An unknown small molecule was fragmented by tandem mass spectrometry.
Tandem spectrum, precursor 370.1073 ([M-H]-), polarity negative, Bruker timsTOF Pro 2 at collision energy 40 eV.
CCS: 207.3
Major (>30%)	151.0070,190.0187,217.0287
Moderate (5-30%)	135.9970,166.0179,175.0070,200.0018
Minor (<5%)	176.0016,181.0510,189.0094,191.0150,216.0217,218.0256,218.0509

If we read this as [M-H]-, the neutral should be 370.1073 + 1.0073 = 371.1146 Da.
Candidates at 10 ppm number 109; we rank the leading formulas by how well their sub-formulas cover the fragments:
C17H18N5O3P -0.4 ppm, 100%
C18H18ClN5O2 -0.9 ppm, 100%
C16H14FN7O3 +1.0 ppm, 100%
C14H16F3N7S +1.6 ppm, 100%
Both C18H18ClN5O2 and C17H18N5O3P annotate the same product ions, yet the formula is C18H18ClN5O2 (-0.9 ppm, RDBE 12).
Interpretation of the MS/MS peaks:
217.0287 C10H6ClN4-, loss of C8H11NO2
200.0018 C10H3ClN3-, loss of C8H14N2O2
190.0187 C9H5ClN3-, loss of C9H12N2O2
175.0070 C9H4ClN2-, loss of C9H13N3O2
135.9970 C7H3ClN-, loss of C11H14N4O2
Fragment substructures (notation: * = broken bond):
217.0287 *Nc1ccn(-c2ccc(Cl)cc2C#N)n1
200.0018 *c1ccn(-c2ccc(Cl)cc2C#N)n1
190.0187 *Nc1ccn(-c2ccc(Cl)cc2*)n1
175.0070 *c1ccn(-c2ccc(Cl)cc2*)n1
Output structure c1(C#N)cc(Cl)ccc1-n1ccc(NC(=O)NC23CC2COC3(C)C)n1, formula C18H18ClN5O2.
Why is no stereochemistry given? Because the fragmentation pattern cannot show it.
